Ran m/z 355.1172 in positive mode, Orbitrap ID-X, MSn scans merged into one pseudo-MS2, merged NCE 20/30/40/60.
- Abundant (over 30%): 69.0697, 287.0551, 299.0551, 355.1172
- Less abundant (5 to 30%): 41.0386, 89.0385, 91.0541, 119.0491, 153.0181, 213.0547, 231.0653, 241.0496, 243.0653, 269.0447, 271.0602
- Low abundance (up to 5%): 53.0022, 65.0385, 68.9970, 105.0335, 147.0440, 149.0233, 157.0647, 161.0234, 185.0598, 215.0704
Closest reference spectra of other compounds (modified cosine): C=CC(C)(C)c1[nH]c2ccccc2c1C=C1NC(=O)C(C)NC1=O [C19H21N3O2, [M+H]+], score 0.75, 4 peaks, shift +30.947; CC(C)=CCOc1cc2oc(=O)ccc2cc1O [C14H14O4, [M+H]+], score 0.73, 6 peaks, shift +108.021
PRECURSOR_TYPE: [M+H]+
What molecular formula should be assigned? C20H18O6
Ontology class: Isoflavonoids
What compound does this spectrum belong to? Glycyrrhisoflavone
Any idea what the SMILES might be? CC(C)=CCc1cc(-c2coc3cc(O)cc(O)c3c2=O)cc(O)c1O
Most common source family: Fabaceae
